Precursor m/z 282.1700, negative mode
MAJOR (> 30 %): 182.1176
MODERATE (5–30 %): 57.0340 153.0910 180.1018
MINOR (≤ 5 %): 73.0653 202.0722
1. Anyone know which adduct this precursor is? [M-H]-
2. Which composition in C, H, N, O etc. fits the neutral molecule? C15H25NO4
3. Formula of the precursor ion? C15H24NO4-
4. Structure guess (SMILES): CC(C)(C)OC(=O)N1CC2(CCC(CC(=O)O)CC2)C1
5. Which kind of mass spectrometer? Orbitrap ID-X
6. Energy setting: NCE 60
